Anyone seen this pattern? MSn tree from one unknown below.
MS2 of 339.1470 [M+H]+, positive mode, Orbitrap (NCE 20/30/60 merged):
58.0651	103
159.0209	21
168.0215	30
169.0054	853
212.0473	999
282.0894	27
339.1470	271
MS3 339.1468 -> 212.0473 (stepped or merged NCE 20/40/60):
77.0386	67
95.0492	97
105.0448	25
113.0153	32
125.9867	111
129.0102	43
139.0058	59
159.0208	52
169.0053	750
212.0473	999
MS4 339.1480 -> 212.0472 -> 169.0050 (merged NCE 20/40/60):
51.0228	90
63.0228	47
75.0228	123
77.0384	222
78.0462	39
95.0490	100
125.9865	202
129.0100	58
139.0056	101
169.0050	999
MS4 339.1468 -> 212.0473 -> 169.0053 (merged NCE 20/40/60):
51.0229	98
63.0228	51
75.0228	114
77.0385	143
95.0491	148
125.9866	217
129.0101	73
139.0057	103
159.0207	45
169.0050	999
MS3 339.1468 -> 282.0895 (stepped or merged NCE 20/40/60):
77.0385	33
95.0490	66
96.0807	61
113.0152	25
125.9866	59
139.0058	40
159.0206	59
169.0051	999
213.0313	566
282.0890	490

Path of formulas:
C17H24ClN2O3+ -(C7H13NO)-> C10H11ClNO2+ -(C2H5N)-> C8H6ClO2+
C17H24ClN2O3+ -(C7H13NO)-> C10H11ClNO2+ -(C2H5N)-> C8H6ClO2+
C17H24ClN2O3+ -(C3H7N)-> C14H17ClNO3+
{"formula": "C17H23ClN2O3", "smiles": "CCN1CCC2(CC1)OCCN2C(=O)c1ccc(OC)c(Cl)c1", "name": "4-(3-chloro-4-methoxybenzoyl)-8-ethyl-1-oxa-4,8-diazaspiro[4.5]decane"}
